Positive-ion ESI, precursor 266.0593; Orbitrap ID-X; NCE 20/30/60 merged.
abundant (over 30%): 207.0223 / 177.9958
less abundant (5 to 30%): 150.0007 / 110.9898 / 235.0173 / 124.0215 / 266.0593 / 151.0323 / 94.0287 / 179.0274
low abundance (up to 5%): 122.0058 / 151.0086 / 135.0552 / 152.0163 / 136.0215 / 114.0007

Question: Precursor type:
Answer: [M+H]+
Question: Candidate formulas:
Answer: C11H11N3O3S (-0.3 ppm), C9H13F2N3S2 (+0.5 ppm), C7H15F3NO2PS (+2.7 ppm), C6H14F3N3OS2 (-3.8 ppm); 20 CHNOPSFCl formulas within 5 ppm
Question: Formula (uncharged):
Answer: C11H11N3O3S
Question: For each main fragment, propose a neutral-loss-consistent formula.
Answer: 207.0223 C9H7N2O2S+, 177.9958 C8H4NO2S+, 150.0007 C7H4NOS+
Question: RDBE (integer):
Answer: 8
Question: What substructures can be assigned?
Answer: amide, furan, thiazole
Question: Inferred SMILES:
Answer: CNC(=O)CNC(=O)c1cnc(-c2ccco2)s1
